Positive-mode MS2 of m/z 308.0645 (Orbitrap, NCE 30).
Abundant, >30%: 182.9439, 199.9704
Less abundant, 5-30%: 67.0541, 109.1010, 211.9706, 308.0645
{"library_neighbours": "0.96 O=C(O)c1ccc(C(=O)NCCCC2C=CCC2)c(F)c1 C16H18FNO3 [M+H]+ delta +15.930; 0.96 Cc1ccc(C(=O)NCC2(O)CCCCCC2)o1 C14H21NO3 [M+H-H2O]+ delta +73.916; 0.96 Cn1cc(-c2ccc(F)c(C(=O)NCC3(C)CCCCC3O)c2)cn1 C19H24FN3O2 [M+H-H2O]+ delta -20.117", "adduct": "[M+H]+", "formula": "C15H18BrNO", "fragments": "211.9706 C8H7BrNO+, 199.9704 C7H7BrNO+, 182.9439 C7H4BrO+, 109.1010 C8H13+, 67.0541 C5H7+", "smiles": "O=C(NCCC1=CCCCC1)c1ccccc1Br", "name": "2-bromo-N-[2-(1-cyclohexen-1-yl)ethyl]benzamide"}
